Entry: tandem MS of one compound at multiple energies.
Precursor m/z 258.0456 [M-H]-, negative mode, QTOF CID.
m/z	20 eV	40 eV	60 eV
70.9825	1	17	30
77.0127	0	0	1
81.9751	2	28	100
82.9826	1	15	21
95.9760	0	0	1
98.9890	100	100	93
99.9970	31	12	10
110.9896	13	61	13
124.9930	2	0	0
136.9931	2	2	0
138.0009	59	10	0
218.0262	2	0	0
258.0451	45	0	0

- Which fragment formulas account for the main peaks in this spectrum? 99.9970 C2H2N3S-
- State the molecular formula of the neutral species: C11H9N5OS
- Which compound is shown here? 2-phenyl-5-[(4H-1,2,4-triazol-3-ylsulfanyl)methyl]-1,3,4-oxadiazole
- Structure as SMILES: c1ccc(-c2nnc(CSc3nnc[nH]3)o2)cc1
